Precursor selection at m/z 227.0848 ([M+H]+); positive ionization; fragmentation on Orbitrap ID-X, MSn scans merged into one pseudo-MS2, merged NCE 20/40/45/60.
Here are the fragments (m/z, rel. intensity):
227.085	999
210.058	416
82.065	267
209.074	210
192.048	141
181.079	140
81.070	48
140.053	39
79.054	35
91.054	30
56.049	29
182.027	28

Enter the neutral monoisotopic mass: 226.0776. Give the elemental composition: C10H14N2O2S. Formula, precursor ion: C10H15N2O2S+. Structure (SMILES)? O=C(O)c1csc(CC2CCNCC2)n1.
